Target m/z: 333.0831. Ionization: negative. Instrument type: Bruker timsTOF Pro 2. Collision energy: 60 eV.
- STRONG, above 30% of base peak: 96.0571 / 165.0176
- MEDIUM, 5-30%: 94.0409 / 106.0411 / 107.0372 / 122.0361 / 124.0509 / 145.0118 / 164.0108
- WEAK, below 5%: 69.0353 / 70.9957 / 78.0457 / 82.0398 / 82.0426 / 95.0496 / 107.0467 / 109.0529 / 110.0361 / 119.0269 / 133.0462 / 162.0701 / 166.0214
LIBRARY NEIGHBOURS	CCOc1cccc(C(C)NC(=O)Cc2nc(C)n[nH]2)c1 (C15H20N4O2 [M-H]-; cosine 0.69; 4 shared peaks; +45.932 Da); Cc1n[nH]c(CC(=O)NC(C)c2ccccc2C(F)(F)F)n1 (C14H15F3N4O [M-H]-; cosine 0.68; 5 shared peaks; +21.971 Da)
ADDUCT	[M-H]-
NEUTRAL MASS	334.0900
FORMULA	C15H15FN4O2S
GROUPS	amide, alcohol, benzene ring, thiophene, aryl fluoride
SMILES	Cc1nc(C(CO)NC(=O)c2sc3cccc(F)c3c2C)n[nH]1
